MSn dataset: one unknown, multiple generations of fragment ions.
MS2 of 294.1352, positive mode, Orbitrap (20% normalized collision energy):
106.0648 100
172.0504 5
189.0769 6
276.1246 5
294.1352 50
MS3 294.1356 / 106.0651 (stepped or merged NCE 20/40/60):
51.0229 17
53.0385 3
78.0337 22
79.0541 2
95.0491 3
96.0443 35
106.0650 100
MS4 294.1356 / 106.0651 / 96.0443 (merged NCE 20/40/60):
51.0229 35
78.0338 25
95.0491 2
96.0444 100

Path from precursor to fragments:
C16H16N5O+, minus C9H8N4O gives C7H8N+
1. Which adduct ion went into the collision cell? [M+H]+
2. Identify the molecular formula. C16H15N5O
3. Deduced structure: c1ccnc(C(C)NC(=O)c2cnn(-c3ccccc3)n2)c1
